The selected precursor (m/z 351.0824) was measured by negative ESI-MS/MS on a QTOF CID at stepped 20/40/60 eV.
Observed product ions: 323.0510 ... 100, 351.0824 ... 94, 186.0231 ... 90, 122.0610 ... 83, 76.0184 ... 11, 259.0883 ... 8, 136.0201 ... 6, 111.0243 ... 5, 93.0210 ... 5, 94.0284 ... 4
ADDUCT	[M-H]-
FORMULA	C16H17FN2O4S
SMILES	CCOc1ccc(S(=O)(=O)NC2CCOc3ccc(F)cc32)cn1
